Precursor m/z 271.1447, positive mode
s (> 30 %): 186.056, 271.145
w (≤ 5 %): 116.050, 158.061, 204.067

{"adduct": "[M+H]+", "neutral_mass": "270.1368", "candidate_formulas": "C11H21F3N2S (-1.2 ppm), C16H18N2O2 (+2.2 ppm), C13H22ClF3 (+4.5 ppm), C11H19ClN6 (+5.4 ppm), C8H23ClN6S (-7.1 ppm); 19 CHNOPSFCl formulas within 10 ppm", "formula": "C16H18N2O2", "fragments": "186.056 C11H8NO2+", "rdbe": "9", "smiles": "Cc1oc(-c2ccccc2)nc1C(=O)N1CCCCC1", "instrument": "Bruker timsTOF Pro 2", "collision_energy": "20 eV", "ccs": "164.7"}
